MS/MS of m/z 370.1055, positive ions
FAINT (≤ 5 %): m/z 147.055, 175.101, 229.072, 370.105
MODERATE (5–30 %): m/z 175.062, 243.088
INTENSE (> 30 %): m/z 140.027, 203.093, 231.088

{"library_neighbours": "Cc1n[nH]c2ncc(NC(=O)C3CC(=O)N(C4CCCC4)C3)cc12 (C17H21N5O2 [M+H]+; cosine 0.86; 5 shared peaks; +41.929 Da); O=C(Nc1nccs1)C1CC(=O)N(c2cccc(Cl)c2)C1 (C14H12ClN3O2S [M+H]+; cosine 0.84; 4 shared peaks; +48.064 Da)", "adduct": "[M+H]+", "candidate_formulas": "C18H16ClN5O2 (-2.8 ppm), C19H19N3OS2 (+3.4 ppm), C11H15N9O4S (+3.9 ppm), C9H23ClF2N5O2PS (+4.2 ppm), C23H15NO4 (-5.1 ppm); 123 CHNOPSFCl formulas within 10 ppm", "formula": "C18H16ClN5O2", "fragments": "243.088 C12H11N4O2+, 231.088 C11H11N4O2+, 203.093 C10H11N4O+, 175.062 C8H7N4O+, 140.027 C7H7ClN+", "smiles": "Cc1n[nH]c2ncc(NC(=O)C3CC(=O)N(c4ccccc4Cl)C3)cc12", "name": "1-(2-chlorophenyl)-N-{3-methyl-1H-pyrazolo[3,4-b]pyridin-5-yl}-5-oxopyrrolidine-3-carboxamide", "instrument": "Bruker timsTOF Pro 2", "collision_energy": "40 eV", "ccs": "189.6"}
